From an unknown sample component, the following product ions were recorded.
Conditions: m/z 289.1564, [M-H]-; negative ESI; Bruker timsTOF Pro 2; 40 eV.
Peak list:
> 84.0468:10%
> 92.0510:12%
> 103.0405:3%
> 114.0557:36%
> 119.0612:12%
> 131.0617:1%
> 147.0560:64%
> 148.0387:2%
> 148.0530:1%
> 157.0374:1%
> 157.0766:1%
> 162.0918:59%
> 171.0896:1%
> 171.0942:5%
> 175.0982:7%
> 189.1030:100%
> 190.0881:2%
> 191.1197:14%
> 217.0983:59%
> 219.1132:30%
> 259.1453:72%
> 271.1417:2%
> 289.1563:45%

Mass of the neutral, [M-H]- basis: 289.1564 + 1.0073 = 290.1637 Da
Note: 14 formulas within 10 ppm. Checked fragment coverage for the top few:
C16H22N2O3 +2.2 ppm, 98%
C10H23N6O2P +5.7 ppm, 84%
C9H19FN8O2 +7.5 ppm, 85%
The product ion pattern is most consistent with C16H22N2O3 (mass error +2.2 ppm, RDBE 7).
Can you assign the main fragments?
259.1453 C15H19N2O2-, loss of formaldehyde (CH2O)
219.1132 C12H15N2O2-, loss of C4H6O
217.0983 C12H13N2O2-, loss of C4H8O
189.1030 C11H13N2O-, loss of C5H8O2
162.0918 C10H12NO-, loss of C6H9NO2
147.0560 C8H7N2O-, loss of C8H14O2
114.0557 C5H8NO2-, loss of C11H13NO
Verdict: CC(C)C(=O)Nc1cccc(CNC(=O)C2CCOC2)c1 (formula C16H22N2O3).
